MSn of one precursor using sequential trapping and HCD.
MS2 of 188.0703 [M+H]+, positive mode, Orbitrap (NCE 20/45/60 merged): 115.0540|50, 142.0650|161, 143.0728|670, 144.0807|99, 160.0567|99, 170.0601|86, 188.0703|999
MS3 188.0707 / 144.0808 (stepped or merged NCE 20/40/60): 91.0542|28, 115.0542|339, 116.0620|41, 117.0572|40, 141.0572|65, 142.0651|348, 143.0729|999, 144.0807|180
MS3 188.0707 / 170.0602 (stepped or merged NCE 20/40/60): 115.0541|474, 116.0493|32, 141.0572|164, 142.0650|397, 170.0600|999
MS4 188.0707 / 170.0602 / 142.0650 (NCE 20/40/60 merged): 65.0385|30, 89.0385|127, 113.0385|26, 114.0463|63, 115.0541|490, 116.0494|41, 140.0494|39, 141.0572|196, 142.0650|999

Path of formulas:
C11H10NO2+, minus CO2 gives C10H10N+
C11H10NO2+, minus H2O gives C11H8NO+, minus CO gives C10H8N+
FORMULA	C11H9NO2
NAME	2-(isoquinolin-6-yl)acetic acid
SMILES	O=C(O)Cc1ccc2cnccc2c1
